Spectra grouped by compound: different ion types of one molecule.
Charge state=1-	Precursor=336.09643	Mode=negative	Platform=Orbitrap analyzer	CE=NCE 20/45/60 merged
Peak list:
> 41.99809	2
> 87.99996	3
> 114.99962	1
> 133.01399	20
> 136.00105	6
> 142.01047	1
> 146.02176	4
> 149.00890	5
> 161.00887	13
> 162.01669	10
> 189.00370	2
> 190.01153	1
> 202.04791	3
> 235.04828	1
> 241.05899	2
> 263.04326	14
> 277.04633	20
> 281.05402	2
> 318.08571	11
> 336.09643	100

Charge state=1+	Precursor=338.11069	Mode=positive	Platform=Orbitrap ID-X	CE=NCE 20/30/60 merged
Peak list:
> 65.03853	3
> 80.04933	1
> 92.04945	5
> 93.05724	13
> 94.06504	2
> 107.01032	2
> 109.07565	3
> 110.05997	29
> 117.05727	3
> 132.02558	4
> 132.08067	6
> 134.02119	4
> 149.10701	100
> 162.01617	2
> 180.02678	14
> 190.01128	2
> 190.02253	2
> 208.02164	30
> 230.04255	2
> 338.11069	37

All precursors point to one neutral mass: 337.1037 from 336.09643 as [M-H]-, 337.1034 from 338.11069 as [M+H]+.
Identify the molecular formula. C16H14F3N3O2. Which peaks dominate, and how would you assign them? from the [M+H]+ precursor, 149.10701 C9H13N2+; 134.02119 C5H3F3N+; 132.08067 C9H10N+; 93.05724 C6H7N+; 92.04945 C6H6N+. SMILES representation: O=C(c1cc(C(F)(F)F)c[nH]c1=O)N(Cc1ccccn1)C1CC1.
